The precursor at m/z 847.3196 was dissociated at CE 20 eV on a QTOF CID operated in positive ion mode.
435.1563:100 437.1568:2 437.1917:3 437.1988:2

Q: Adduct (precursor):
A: [2M+Na]+
Q: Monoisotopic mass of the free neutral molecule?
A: 412.1666
Q: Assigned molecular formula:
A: C22H25ClN4O2
